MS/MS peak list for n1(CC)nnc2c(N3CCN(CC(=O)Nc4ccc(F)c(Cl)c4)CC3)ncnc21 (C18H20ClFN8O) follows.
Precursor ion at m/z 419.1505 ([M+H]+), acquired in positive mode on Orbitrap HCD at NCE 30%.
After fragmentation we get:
82.0646 6 C5H8N+
135.0660 15
163.0976 4
165.0878 3 C6H9N6+
191.1034 100 C8H11N6+
217.1193 16 C10H13N6+
220.1301 22 C9H14N7+
246.1457 71 C11H16N7+
255.0693 3 C12H13ClFN2O+
419.1503 22 C18H21ClFN8O+
